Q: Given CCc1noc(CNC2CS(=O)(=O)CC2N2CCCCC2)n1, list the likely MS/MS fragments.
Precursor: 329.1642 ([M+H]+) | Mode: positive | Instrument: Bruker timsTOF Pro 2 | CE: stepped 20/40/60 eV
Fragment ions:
strong (>30%): 329.165 202.090 138.128 112.112
medium (5-30%): 244.075 99.056 86.096 82.065
